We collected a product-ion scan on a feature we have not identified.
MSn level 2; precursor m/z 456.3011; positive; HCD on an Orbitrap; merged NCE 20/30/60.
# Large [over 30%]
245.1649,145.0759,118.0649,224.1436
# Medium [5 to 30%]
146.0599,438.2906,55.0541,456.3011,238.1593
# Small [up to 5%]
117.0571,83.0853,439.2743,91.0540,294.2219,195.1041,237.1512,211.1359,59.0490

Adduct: [M+H]+
Precursor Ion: C30H38N3O+
Formula: C30H37N3O
Groups: amide; primary amine; benzene ring; pyridine
Smiles: CCCc1ccc(-c2ccc(N(CC(N)C(C)CC)C(=O)C3CC3c3ccccn3)cc2)cc1
Name: (1R,2R)-2-PCCA
